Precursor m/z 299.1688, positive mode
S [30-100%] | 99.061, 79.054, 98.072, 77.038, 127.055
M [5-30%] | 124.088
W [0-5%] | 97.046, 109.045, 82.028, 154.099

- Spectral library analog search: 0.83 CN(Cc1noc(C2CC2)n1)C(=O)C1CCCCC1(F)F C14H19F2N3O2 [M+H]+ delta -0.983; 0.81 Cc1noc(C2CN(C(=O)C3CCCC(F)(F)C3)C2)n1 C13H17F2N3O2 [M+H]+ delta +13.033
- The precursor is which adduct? [M+H]+
- Which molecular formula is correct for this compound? C14H20F2N4O
- Give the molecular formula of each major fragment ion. 127.055 C7H8FO+; 99.061 C6H8F+; 98.072 C4H8N3+; 79.054 C6H7+; 77.038 C6H5+
- Structure, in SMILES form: Cc1nc(C)n(C2CN(C(=O)C3CCCCC3(F)F)C2)n1
- Which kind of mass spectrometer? Bruker timsTOF Pro 2
- Which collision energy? 60 eV
- Collision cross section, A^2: 171.3
